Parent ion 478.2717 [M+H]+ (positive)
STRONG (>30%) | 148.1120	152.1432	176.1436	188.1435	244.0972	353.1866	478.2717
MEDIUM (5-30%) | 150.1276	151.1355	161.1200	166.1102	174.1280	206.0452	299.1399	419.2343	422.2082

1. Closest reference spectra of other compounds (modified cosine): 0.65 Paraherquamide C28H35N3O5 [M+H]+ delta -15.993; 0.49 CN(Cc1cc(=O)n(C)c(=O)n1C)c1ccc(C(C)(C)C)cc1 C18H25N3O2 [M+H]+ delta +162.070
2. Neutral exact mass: 477.2628
3. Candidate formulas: C26H40FN3S2 (-0.7 ppm), C19H40N7O3PS (-1.4 ppm), C28H35N3O4 (+3.5 ppm), C20H36F5N3O4 (+3.8 ppm); 60 CHNOPSFCl formulas within 5 ppm
4. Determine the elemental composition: C28H35N3O4
5. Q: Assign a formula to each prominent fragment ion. 419.2343 C26H31N2O3+, 353.1866 C21H25N2O3+, 244.0972 C14H14NO3+, 188.1435 C13H18N+, 176.1436 C12H18N+, 161.1200 C11H15N+, 152.1432 C10H18N+, 148.1120 C10H14N+
6. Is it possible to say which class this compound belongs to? Benzopyrans / 1-benzopyrans
7. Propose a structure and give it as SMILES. CC1CCN2CC34CC5(C(=O)Nc6c5ccc5c6C(=O)CC(C)(C)O5)C(C)(C)C3CC12C(=O)N4C
8. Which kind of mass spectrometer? Orbitrap ID-X
9. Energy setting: NCE 60%
